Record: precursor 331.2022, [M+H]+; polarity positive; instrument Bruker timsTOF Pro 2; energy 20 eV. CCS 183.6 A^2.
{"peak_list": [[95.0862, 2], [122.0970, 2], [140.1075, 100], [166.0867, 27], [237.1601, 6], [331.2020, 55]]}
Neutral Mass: 330.1943
Formula: C19H26N2O3
Fragments: 237.1601 C13H21N2O2+; 166.0867 C9H12NO2+; 140.1075 C8H14NO+
Smiles: CCC(COc1ccccc1)NC(=O)N1CC2C3CCC(O3)C2C1
